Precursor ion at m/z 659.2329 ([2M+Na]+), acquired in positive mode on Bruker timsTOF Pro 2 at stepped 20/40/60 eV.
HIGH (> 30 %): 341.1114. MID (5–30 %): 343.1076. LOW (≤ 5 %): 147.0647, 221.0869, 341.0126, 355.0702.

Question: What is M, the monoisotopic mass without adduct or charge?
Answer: 318.1214
Question: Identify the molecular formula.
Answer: C14H20F2N2O2S
